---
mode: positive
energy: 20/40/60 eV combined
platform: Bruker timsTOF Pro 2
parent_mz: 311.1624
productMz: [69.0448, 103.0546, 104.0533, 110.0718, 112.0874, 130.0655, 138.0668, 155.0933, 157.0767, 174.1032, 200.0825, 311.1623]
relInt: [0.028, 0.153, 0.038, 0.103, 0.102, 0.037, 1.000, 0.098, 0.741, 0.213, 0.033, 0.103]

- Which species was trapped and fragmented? [M+H]+
- Proposed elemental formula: C16H18N6O
- Enter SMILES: Cc1cc(NC(=O)NCc2ncc(-c3ccccc3)[nH]2)nn1C
